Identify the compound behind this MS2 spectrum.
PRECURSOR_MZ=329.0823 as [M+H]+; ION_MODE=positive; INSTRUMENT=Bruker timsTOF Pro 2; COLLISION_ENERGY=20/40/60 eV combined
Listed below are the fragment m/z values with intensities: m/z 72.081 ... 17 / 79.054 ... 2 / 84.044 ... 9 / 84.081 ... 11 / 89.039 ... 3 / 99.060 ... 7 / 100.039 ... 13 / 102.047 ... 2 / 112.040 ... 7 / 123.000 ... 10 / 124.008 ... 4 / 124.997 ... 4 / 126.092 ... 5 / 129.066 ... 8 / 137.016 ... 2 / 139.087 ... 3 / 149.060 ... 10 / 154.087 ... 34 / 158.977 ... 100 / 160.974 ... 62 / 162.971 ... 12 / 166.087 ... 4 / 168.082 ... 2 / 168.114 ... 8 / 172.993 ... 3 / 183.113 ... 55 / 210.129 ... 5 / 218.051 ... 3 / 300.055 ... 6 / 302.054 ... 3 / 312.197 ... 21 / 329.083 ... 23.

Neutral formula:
C15H18Cl2N2O2
SMILES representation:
CC(C)(CNC(=O)C1CNC(=O)C1)c1c(Cl)cccc1Cl
Record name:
N-[2-(2,6-dichlorophenyl)-2-methylpropyl]-5-oxopyrrolidine-3-carboxamide
